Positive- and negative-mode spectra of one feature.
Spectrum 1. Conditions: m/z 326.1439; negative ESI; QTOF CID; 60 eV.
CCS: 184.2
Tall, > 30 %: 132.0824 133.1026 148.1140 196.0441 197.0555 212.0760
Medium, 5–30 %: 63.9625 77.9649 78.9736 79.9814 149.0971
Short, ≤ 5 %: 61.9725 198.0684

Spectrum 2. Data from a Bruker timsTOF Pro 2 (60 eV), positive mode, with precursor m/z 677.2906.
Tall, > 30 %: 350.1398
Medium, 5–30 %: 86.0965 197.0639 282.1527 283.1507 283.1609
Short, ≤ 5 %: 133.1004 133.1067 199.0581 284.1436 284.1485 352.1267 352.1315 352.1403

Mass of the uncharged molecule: 327.1512 from 326.1439 as [M-H]-, 327.1507 from 677.2906 as [2M+Na]+.
Q: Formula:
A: C16H25NO4S
Q: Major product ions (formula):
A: from the [2M+Na]+ precursor, 350.1398 C16H25NNaO4S+, 282.1527 C15H24NO2S+, 197.0639 C10H13O2S+, 133.1004 C10H13+, 86.0965 C5H12N+
Q: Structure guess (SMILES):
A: N(C(CC(C)C)C(=O)O)S(=O)(=O)c1ccc(C(C)(C)C)cc1
